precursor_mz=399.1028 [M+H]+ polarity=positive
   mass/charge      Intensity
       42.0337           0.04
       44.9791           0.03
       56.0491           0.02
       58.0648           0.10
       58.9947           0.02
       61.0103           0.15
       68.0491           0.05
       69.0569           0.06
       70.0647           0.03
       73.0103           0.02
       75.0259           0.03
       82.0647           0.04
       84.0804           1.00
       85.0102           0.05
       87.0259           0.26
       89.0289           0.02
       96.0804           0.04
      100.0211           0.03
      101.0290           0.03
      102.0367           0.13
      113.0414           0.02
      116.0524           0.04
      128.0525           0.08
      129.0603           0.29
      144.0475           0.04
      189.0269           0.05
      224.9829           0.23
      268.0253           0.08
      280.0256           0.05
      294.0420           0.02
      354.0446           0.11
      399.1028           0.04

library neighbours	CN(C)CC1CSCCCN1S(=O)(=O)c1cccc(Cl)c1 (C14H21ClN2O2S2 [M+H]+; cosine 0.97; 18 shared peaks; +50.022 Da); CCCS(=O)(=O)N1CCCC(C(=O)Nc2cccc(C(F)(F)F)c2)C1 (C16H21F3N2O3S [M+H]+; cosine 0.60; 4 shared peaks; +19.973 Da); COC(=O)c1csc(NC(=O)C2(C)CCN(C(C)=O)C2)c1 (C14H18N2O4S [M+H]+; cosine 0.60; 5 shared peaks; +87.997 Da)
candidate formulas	C15H21F3N2O3S2 (+2.4 ppm), C20H19ClN4OS (-3.2 ppm), C13H23F4O5PS (+3.8 ppm), C19H24FO2PS2 (+4.0 ppm); 104 CHNOPSFCl formulas within 5 ppm
formula	C15H21F3N2O3S2
fragments	354.0446 C13H15F3NO3S2+, 224.9829 C7H4F3O3S+, 129.0603 C6H11NS+, 102.0367 C4H8NS+, 87.0259 C4H7S+, 84.0804 C5H10N+, 61.0103 C2H5S+, 58.0648 C3H8N+
diagnostic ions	58.0648 = dimethyliminium
smiles	CN(C)CC1CSCCCN1S(=O)(=O)c1ccc(OC(F)(F)F)cc1
instrument	Orbitrap ID-X
collision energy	NCE 45
